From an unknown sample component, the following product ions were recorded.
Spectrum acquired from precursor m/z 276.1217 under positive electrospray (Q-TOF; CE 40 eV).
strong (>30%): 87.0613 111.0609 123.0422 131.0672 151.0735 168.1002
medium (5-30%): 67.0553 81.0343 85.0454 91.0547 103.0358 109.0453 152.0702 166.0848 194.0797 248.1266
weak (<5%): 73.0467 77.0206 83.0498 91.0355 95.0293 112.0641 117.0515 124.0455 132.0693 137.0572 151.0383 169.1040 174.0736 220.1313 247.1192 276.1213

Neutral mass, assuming [M+H]+: 276.1217 - 1.0073 = 275.1144 Da.
Formula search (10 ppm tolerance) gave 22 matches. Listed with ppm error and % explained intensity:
C8H14FN7O3 +0.8 ppm, 65%
C13H16F3NO2 +4.0 ppm, 82%
C11H13N7O2 +4.9 ppm, 54%
C8H17ClF3N5 +7.1 ppm, 49%
C8H14F5N5 -9.1 ppm, 59%
Peak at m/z 91.0355: consistent with C4H5F2+ from C13H16F3NO2, impossible for C8H14FN7O3.
Looks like C13H16F3NO2 is the answer: fragments fit, +4.0 ppm, RDBE 5.
Top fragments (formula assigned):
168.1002 C7H13F3N+, loss of C6H4O2
151.0735 C7H10F3+, loss of C6H7NO2
131.0672 C7H9F2+, loss of C6H8FNO2
123.0422 C5H6F3+, loss of C8H11NO2
111.0609 C7H8F+, loss of C6H9F2NO2
Answer: C13H16F3NO2, o1ccc(CC(=O)N2CCC(CC(F)(F)F)CC2)c1
